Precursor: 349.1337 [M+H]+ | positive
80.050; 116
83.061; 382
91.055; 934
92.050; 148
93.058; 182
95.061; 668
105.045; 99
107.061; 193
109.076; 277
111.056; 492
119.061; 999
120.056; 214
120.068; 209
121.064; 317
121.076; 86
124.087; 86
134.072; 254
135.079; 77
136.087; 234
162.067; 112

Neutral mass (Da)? 348.1256. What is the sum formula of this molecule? C16H20N4O3S. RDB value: 9. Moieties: lactam; sulfonamide; benzene ring; pyrazole. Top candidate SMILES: Cc1cccc(S(=O)(=O)NC2CC(=O)N(C)C2c2ccnn2C)c1. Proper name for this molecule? 3-methyl-N-[(2R,3R)-1-methyl-2-(1-methyl-1H-pyrazol-5-yl)-5-oxopyrrolidin-3-yl]benzene-1-sulfonamide. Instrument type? Bruker timsTOF Pro 2. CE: 60 eV. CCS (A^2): 183.7.
